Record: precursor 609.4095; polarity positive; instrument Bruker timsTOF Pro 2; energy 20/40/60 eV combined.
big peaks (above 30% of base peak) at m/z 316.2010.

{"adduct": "[2M+Na]+", "neutral_mass": "293.2103", "formula": "C16H27N3O2"}
